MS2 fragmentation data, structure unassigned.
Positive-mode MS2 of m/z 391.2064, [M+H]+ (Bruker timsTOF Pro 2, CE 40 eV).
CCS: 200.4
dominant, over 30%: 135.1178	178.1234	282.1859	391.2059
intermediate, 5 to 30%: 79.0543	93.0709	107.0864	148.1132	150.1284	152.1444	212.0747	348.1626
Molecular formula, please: C21H30N2O3S
Identify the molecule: 4-(1-{4-azatricyclo[4.3.1.1,3,8]undecan-4-yl}-1-oxopropan-2-yl)-N,N-dimethylbenzene-1-sulfonamide
SMILES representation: CC(C(=O)N1CC2CC3CC(C2)CC1C3)c1ccc(S(=O)(=O)N(C)C)cc1
